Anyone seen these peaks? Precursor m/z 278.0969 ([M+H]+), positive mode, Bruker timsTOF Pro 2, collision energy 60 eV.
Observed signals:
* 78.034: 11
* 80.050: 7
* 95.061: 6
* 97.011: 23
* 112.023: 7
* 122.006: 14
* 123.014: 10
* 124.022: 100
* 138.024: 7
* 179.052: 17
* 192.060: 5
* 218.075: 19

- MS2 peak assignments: 218.075 C11H12N3S+; 192.060 C9H10N3S+; 97.011 C5H5S+
- Which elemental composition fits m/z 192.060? C9H10N3S+
- Proposed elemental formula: C13H15N3O2S
- Unsaturation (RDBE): 8
- What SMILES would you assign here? COC(=O)C1CCc2nnc(-c3ccc(C)s3)n2C1
